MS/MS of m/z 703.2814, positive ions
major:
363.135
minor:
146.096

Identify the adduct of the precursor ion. [2M+Na]+
MONOISOTOPIC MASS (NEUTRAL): 340.1457
Anyone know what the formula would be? C16H24N2O4S
Which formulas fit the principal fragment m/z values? 363.135 C16H24N2NaO4S+
Predicted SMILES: CCOc1cc(C)c(S(=O)(=O)N2CCC(C(N)=O)CC2)cc1C
MS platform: Bruker timsTOF Pro 2
Energy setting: 40 eV
Collision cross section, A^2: 267.6
